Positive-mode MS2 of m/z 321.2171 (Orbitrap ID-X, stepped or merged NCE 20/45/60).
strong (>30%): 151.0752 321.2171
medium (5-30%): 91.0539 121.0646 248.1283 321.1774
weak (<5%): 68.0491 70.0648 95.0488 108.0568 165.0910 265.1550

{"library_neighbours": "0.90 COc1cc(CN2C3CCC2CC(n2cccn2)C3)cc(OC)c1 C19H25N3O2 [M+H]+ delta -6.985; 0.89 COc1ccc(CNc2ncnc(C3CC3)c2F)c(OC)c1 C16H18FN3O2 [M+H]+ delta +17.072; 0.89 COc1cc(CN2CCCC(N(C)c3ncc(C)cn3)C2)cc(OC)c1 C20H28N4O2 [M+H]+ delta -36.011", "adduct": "[M+H]+", "formula": "C18H28N2O3", "rdbe": "6", "smiles": "COc1cc(CN2CCC(C(=O)NC(C)(C)C)C2)cc(OC)c1"}
